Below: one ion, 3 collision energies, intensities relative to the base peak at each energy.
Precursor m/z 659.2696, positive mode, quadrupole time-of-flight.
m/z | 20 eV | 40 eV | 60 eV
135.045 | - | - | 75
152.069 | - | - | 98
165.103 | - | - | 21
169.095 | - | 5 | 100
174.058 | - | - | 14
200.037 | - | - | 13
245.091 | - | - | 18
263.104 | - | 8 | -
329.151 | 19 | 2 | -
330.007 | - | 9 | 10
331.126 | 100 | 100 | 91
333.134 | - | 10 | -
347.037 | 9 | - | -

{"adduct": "[2M+Na]+", "formula": "C14H20F2N2O4", "smiles": "CC1(CNC(=O)N2CC3COCC3(C(=O)O)C2)CC(F)(F)C1"}
